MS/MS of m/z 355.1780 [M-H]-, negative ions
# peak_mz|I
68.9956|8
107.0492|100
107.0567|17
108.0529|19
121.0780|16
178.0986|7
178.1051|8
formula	C19H24N4O3
fragments	178.0986 C9H12N3O-, 121.0780 C7H9N2-, 107.0492 C7H7O-
groups	amide, lactam, benzene ring, pyrazole
smiles	Cc1ccc(OCC(=O)NCC2CC(=O)N(C)C2c2cnn(C)c2)cc1
instrument	Bruker timsTOF Pro 2
collision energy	40 eV
ccs	185.5
